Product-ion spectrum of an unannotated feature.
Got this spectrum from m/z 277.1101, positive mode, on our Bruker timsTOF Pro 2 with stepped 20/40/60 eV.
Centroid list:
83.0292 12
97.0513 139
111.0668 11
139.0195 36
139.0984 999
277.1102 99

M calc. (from [M+H]+): 277.1101 - 1.0073 = 276.1028 Da
26 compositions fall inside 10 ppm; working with C13H13FN4O2 (+2.1 ppm; RDBE 9).
So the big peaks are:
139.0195 C7H4FO2+, loss of C6H10N4
97.0513 C3H5N4+, loss of C10H9FO2
With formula C13H13FN4O2, the structure that explains the spectrum is O=C(Nc1nnc2n1CCCC2)c1c(O)cccc1F.
